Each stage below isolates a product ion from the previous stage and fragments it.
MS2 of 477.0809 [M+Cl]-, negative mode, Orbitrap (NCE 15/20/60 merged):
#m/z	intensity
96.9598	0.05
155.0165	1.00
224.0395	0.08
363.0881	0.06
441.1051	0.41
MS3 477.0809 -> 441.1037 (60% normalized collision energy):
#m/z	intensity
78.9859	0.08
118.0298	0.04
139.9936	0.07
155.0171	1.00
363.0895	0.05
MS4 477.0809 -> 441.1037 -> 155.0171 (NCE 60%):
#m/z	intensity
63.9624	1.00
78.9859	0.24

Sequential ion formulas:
C21H19ClFN4O4S- -(ClH)-> C21H18FN4O4S- -(C14H11FN4O2)-> C7H7O2S-
- Which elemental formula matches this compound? C21H19FN4O4S
- Resolved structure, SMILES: CC1(c2ccc(S(C)(=O)=O)cc2)NC(=O)N(Cc2ccn(-c3ccccc3F)n2)C1=O
